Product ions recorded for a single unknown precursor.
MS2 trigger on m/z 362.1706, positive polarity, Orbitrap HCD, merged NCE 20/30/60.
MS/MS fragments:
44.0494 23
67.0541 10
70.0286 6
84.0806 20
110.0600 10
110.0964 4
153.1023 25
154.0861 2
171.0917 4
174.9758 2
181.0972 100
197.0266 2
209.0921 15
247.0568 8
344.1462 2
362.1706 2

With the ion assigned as [M+H]+, the free molecule has mass 362.1706 - 1.0073 = 361.1633.
Mass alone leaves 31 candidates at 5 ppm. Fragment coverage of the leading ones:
C13H24ClN7O3 +1.1 ppm, 92%
C18H23N3O5 -1.2 ppm, 94%
C12H24N7O4P +1.6 ppm, 92%
C11H20FN9O4 +3.0 ppm, 92%
C11H23N9O3S -3.1 ppm, 93%
C18H23N3O5 is favoured by the fragmentation data (-1.2 ppm; RDBE 9).
Assign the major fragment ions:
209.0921 C10H13N2O3+, loss of C8H11NO2
181.0972 C9H13N2O2+, loss of C9H11NO3
153.1023 C8H13N2O+, loss of C10H11NO4
84.0806 C5H10N+, loss of C13H14N2O5
44.0494 C2H6N+, loss of C16H18N2O5
Which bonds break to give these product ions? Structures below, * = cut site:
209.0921 *C(=O)C(C)N1C(=O)NC2(CCCC2)C1=O
181.0972 *C(C)N1C(=O)NC2(CCCC2)C1=O
84.0806 *NC1(*)CCCC1
Our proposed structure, O=C1N(C(C)C(=O)Nc2ccc(OC)c(OC)c2)C(=O)NC12CCCC2, matches the formula C18H23N3O5.
